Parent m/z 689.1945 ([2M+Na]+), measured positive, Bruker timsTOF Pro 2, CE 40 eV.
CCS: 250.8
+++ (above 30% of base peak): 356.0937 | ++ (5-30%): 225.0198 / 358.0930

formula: C17H19NO4S
smiles: N1(S(=O)(=O)c2ccc(OC)cc2OC)c2ccccc2CC1C
